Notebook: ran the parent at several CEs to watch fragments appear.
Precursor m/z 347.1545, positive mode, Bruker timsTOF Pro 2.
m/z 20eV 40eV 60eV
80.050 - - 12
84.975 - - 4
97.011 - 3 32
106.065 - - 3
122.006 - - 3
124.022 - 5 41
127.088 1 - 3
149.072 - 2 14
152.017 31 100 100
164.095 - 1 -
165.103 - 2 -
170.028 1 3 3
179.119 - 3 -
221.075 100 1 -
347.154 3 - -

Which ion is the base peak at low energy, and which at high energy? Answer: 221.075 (C11H13N2OS+) and 152.017 (C7H6NOS+), respectively.
Selected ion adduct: [M+H]+
Which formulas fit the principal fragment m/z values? 221.075 C11H13N2OS+, 152.017 C7H6NOS+, 149.072 C8H9N2O+, 124.022 C6H6NS+, 80.050 C5H6N+
Best-fit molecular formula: C17H22N4O2S
SMILES: O=C(c1csc(C2CC2)n1)N1CCCC1c1c(C)nn(C)c1OC
